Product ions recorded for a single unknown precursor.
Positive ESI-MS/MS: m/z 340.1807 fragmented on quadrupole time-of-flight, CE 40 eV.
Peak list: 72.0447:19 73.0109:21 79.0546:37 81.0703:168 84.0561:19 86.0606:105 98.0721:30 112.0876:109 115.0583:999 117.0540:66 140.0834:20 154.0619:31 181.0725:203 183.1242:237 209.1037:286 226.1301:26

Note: [M+H]+ assumed; M = 340.1807 - 1.0073 = 339.1734 Da.
10 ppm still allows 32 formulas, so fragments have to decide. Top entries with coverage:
C15H25N5O2S +1.6 ppm, 100%
C13H30N3O3PS -3.3 ppm, 100%
C10H26ClN9S +4.1 ppm, 97%
C14H29NO6S +5.5 ppm, 97%
C12H21N9O3 -9.8 ppm, 99%
Tie-break: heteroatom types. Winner C15H25N5O2S (+1.6 ppm, RDBE 6); runner-up C13H30N3O3PS needs more element kinds.
So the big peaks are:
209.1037 C9H13N4O2+, loss of C6H13NS
183.1242 C8H15N4O+, loss of C7H11NOS
181.0725 C7H9N4O2+, loss of C8H17NS
115.0583 C6H11S+, loss of C9H15N5O2
81.0703 C6H9+, loss of C9H17N5O2S
Fragment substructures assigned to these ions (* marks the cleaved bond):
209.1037 *C(=O)N1CCOC(c2nncn2CC)C1
183.1242 *N1CCOC(c2nncn2CC)C1
181.0725 *C(=O)N1CCOC(c2nncn2*)C1
115.0583 *CC1(C)CCCS1
The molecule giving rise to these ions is CCn1cnnc1C1CN(C(=O)NCC2(C)CCCS2)CCO1 (C15H25N5O2S).
